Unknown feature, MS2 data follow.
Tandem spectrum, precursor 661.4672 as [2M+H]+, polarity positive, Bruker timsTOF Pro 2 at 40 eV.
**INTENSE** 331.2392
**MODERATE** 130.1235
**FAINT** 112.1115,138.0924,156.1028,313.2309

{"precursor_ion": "C40H61N4O4+", "formula": "C20H30N2O2", "groups": "alcohol; urea; benzene ring; piperidine", "smiles": "CC1(C)CN(C(=O)NC2CCCC(c3ccccc3)C2)CCC1O"}
